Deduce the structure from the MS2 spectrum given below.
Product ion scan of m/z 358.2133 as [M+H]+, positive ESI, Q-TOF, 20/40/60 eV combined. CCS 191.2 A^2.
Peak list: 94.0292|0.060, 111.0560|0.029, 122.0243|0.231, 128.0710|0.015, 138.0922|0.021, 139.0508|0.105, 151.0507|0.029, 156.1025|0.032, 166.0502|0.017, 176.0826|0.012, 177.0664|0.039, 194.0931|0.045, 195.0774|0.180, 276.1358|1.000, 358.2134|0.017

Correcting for [M+H]+, the parent compound comes out at 358.2133 - 1.0073 = 357.2060 Da.
41 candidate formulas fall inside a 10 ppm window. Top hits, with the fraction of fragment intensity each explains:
C13H27N9OS +0.3 ppm, 78%
C20H27N3O3 +2.2 ppm, 100%
C15H28ClN7O +4.6 ppm, 97%
C14H28N7O2P +5.1 ppm, 100%
C13H24FN9O2 +6.5 ppm, 90%
Candidate C20H27N3O3 preferred (+2.2 ppm, RDBE 9); candidates such as C14H28N7O2P achieve the same coverage only with more heteroatom kinds.
Key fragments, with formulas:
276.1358 C14H18N3O3+, loss of C6H10
194.0931 C9H12N3O2+, loss of C11H16O
139.0508 C6H7N2O2+, loss of C14H21NO
122.0243 C6H4NO2+, loss of C14H24N2O
94.0292 C5H4NO+, loss of C15H24N2O2
Annotation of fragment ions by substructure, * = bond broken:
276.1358 *Oc1cc(C(=O)N2CC(NC(=O)C3CCC3)C2)ccn1
194.0931 *NC1CN(C(=O)c2ccnc(O*)c2)C1
122.0243 *Oc1cc(C(*)=O)ccn1
94.0292 *Oc1cc(*)ccn1
Solution: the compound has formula C20H27N3O3 and SMILES O=C(NC1CN(C(=O)c2ccnc(OC3CCCCC3)c2)C1)C1CCC1.
